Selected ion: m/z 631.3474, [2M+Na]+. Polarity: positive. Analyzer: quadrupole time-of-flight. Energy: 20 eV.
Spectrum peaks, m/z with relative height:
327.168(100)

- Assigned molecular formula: C17H24N2O3
- Peak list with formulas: 327.168 C17H24N2NaO3+
